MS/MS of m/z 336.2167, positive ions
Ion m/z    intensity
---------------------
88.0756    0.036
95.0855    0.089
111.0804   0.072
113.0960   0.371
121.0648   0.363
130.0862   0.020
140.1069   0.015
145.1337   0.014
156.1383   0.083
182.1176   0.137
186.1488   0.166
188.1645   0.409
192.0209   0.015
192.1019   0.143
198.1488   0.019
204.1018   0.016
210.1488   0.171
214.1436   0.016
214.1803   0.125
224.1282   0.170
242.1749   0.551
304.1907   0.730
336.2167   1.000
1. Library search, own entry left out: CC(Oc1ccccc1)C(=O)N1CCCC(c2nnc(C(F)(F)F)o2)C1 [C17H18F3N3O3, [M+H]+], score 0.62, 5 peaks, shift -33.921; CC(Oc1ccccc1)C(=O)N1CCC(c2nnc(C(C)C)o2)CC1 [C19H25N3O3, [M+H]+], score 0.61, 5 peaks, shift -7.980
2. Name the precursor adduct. [M+H]+
3. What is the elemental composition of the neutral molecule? C19H29NO4
4. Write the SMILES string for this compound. COCCN(CC1(C)CCOCC1)C(=O)C(C)Oc1ccccc1
5. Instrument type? Orbitrap ID-X
6. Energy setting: NCE 20
